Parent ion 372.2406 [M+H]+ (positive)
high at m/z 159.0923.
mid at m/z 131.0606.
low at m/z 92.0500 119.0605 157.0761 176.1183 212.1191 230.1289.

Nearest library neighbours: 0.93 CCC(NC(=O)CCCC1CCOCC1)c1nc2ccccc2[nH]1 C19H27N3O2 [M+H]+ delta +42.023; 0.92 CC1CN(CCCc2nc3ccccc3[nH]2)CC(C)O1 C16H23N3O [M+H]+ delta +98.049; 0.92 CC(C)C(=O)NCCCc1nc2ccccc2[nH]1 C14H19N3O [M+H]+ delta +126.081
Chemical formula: C20H29N5O2
Single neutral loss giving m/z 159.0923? C10H19N3O2
Does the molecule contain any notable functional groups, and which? amide; urea; benzene ring; imidazole
Suggested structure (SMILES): O=C(CCNC(=O)NC1CCCCC1)NCCCc1nc2ccccc2[nH]1
Instrument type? Bruker timsTOF Pro 2
Collision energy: 60 eV
Collision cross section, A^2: 197.7
